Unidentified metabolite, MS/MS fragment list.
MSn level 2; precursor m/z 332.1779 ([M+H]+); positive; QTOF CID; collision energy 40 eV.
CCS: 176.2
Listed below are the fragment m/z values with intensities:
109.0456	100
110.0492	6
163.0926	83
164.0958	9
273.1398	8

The [M+H]+ assignment implies a neutral mass of 332.1779 - 1.0073 = 331.1706 Da.
36 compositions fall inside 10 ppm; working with C18H22FN3O2 (+3.1 ppm; RDBE 9).
Product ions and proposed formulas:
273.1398 C16H18FN2O+, loss of C2H5NO
163.0926 C11H12F+, loss of C7H11N3O2
109.0456 C7H6F+, loss of C11H17N3O2; fluorobenzyl
Substructures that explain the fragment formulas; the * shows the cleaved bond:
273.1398 *C(C)(C)c1noc(C2(c3ccc(F)cc3)CCCC2)n1
163.0926 *C1(c2ccc(F)cc2)CCCC1
Best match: C1CCC(c2ccc(F)cc2)(c2nc(C(C)(C)NC(C)=O)no2)C1 [C18H22FN3O2]
